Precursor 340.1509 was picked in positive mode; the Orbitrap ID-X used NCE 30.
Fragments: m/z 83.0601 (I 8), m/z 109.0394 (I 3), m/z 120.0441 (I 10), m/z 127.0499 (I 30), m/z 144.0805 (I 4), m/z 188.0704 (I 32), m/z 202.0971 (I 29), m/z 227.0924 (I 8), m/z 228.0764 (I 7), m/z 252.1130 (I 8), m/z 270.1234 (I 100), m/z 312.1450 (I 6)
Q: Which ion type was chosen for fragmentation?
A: [M+H]+
Q: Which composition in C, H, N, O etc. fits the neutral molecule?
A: C16H17N7O2
Q: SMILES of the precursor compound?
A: Cn1ccnc1C(=O)c1cccc(NC(=O)CCCn2cnnn2)c1
